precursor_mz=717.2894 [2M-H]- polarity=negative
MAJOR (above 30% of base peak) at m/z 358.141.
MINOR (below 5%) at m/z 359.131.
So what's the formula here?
C18H21N3O5
Assign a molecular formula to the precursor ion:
C36H41N6O10-
Instrument:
Bruker timsTOF Pro 2
CE:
20 eV
CCS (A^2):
251.0
